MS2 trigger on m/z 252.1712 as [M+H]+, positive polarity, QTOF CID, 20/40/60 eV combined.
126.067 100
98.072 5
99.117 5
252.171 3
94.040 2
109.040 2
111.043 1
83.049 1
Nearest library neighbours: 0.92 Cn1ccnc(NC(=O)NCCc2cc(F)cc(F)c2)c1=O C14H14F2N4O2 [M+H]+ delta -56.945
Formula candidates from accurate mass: C13H21N3O2 (+2.2 ppm), C10H22FN3O3 (-2.4 ppm), C11H26NO3P (-4.4 ppm), C12H26ClNO2 (-5.1 ppm), C8H22ClN7 (+5.6 ppm)
Chemical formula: C13H21N3O2
Give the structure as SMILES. CCCC(CCC)C(=O)Nc1nccn(C)c1=O
